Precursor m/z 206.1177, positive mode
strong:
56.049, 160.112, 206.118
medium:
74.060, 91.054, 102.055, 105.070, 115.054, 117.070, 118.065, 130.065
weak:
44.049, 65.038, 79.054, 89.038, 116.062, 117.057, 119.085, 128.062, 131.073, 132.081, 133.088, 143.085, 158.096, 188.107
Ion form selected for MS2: [M+H]+. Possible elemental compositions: C12H15NO2 (+0.7 ppm), C5H15N7S (-2.6 ppm), C9H16FNO3 (-4.9 ppm), C7H16ClN5 (+4.9 ppm). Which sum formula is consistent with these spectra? C12H15NO2. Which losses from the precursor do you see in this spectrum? CH2O2 (formic acid (or H2O + CO)) to 160.112. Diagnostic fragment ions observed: 91.054 = benzyl/tropylium. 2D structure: CC(C(=O)O)N1CCc2ccccc2C1. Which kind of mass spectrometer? Orbitrap ID-X, MSn scans merged into one pseudo-MS2. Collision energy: stepped or merged NCE 20/30/40/60.
